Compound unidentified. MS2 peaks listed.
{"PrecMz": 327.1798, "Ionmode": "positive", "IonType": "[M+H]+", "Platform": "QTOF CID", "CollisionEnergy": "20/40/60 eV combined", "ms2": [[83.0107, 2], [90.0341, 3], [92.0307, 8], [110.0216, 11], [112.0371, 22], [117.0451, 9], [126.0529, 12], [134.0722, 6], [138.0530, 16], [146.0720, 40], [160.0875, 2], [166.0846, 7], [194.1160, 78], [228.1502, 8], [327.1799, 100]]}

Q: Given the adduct [M+H]+, what is the neutral mass? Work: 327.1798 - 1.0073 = 326.1725 Da.
Only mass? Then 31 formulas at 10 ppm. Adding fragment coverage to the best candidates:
C11H19FN10O -0.6 ppm, 95%
C16H21F3N4 +2.1 ppm, 100%
C13H23ClN8 -2.7 ppm, 92%
C14H18N10 +2.9 ppm, 95%
C11H22N10S -7.5 ppm, 92%
Note: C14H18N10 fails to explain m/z 92.0307, but C16H21F3N4 accounts for it as C3H4F2N+.
Looks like C16H21F3N4 is the answer: fragments fit, +2.1 ppm, RDBE 7.
Top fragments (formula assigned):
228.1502 C14H18N3+, loss of C2H4F3N
194.1160 C9H15F3N+, loss of C7H7N3
146.0720 C8H8N3+, loss of C8H14F3N
138.0530 C5H7F3N+, loss of C11H15N3
126.0529 C4H7F3N+, loss of C12H15N3
117.0451 C7H5N2+, loss of C9H17F3N2
112.0371 C3H5F3N+, loss of C13H17N3
110.0216 C3H3F3N+, loss of C13H19N3
92.0307 C3H4F2N+, loss of C13H18FN3
Pieces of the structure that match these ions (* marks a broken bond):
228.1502 *CCC(CC*)CCNc1ccc(C)c(C#N)n1
194.1160 *CCC1CCN(CC(F)(F)F)CC1
146.0720 *CNc1ccc(C)c(C#N)n1
117.0451 *c1ccc(C)c(C#N)n1
The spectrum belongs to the C16H21F3N4 compound Cc1ccc(NCCC2CCN(CC(F)(F)F)CC2)nc1C#N.
